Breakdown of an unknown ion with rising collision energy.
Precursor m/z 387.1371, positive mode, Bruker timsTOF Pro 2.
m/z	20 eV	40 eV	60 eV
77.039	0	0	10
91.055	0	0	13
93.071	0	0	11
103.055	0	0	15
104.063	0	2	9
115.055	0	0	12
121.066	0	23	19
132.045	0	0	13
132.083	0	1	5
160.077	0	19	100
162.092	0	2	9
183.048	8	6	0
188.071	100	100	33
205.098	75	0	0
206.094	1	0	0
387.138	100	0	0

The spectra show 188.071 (C11H10NO2+) as the strongest signal at low energy, with 160.077 (C10H10NO+) taking its place at high energy.
Fragmented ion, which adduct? [M+H]+. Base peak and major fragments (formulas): 205.098 C11H13N2O2+; 188.071 C11H10NO2+; 160.077 C10H10NO+; 132.045 C8H6NO+; 115.055 C9H7+; 103.055 C8H7+; 91.055 C7H7+; 77.039 C6H5+. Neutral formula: C20H22N2O4S. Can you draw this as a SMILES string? O=C(NC(C)c1ccc(S(C)(=O)=O)cc1)c1cccc(N2CCCC2=O)c1.
